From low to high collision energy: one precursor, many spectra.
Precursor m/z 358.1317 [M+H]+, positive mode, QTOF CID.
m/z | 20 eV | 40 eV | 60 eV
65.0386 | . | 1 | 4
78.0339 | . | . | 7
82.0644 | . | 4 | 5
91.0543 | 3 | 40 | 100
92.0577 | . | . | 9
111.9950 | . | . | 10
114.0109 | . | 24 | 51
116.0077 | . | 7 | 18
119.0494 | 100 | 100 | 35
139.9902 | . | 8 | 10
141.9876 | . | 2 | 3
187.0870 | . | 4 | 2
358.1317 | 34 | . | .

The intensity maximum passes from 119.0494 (C8H7O+) at low energy to 91.0543 (C7H7+) at high energy.
FORMULA	C19H20ClN3O2
SMILES	Cc1ccccc1C(=O)NC1CCN(C(=O)c2ccncc2Cl)CC1
